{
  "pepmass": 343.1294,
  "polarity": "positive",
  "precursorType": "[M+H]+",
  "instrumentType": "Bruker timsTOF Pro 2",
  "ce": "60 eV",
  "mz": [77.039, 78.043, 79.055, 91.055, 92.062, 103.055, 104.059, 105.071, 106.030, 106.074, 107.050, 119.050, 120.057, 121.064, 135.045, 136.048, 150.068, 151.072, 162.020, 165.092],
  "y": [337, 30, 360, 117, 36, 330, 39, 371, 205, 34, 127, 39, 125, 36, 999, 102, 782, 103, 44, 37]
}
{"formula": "C18H18N2O5", "smiles": "COc1ccc(OC)c(C(C)NC(=O)c2ncoc2-c2ccco2)c1", "name": "N-[1-(2,5-dimethoxyphenyl)ethyl]-5-(furan-2-yl)-1,3-oxazole-4-carboxamide"}
